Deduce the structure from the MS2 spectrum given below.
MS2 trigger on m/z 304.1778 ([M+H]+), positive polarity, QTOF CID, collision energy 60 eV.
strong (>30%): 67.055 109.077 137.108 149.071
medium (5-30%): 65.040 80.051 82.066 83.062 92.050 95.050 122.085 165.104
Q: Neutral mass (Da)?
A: 303.1695
Q: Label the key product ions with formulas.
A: 137.108 C8H13N2+, 109.077 C6H9N2+, 67.055 C5H7+
Q: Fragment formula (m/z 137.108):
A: C8H13N2+
Q: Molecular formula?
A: C15H21N5O2
Q: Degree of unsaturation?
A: 8
Q: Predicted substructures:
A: amide
Q: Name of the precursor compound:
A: N-[(5,6-diethyl-3-oxo-2,3-dihydropyridazin-4-yl)methyl]-1,2-diazaspiro[2.4]hept-1-ene-5-carboxamide
Q: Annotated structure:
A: CCc1n[nH]c(=O)c(CNC(=O)C2CCC3(C2)N=N3)c1CC
